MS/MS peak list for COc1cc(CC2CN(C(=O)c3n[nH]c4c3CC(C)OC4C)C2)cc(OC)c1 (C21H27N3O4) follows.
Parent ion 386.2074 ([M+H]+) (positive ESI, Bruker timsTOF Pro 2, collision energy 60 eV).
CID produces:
high, over 30% | 135.056 [C7H7N2O+]
mid, 5 to 30% | 67.018 [C4H3O+],77.039 [C6H5+],145.065 [C10H9O+],160.088 [C9H10N3+],161.060 [C10H9O2+],176.083 [C9H10N3O+],179.082 [C9H11N2O2+]
